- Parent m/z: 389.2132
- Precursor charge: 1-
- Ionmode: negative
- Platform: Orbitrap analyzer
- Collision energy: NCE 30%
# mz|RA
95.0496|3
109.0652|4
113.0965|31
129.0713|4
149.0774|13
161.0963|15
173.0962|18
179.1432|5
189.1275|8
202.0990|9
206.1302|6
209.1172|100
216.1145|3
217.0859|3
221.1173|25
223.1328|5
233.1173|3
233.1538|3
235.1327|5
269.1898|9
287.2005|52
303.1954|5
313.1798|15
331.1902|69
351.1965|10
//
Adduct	[M-H]-
Candidate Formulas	C21H33F3OS (+0.1 ppm), C24H32F2S (+3.1 ppm), C20H32F2O5 (-3.3 ppm), C18H34N2O5S (+4.2 ppm); 28 CHNOPSFCl formulas within 5 ppm
Formula	C20H32F2O5
Fragments	331.1902 C20H27O4-; 221.1173 C13H17O3-; 209.1172 C12H17O3-; 173.0962 C12H13O-; 113.0965 C7H13O-
Name	Prostan-1-oic acid, 16,16-difluoro-11-hydroxy-9,15-dioxo-, (11alpha)-
Smiles	CCCCC(F)(F)C(=O)CCC1C(O)CC(=O)C1CCCCCCC(=O)O
